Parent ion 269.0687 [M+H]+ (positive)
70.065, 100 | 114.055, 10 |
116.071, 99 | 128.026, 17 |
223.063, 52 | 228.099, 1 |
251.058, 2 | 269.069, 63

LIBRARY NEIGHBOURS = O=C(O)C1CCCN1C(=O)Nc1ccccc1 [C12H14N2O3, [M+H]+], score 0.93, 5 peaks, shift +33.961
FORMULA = C12H13ClN2O3
DIAGNOSTIC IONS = 70.065 = pyrrolinium (proline/pyrrolidine immonium)
GROUPS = carboxylic acid; urea; benzene ring; pyrrolidine; aryl chloride
SMILES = O=C(O)C1CCCN1C(=O)Nc1cccc(Cl)c1
INSTRUMENT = Orbitrap ID-X
COLLISION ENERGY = NCE 15
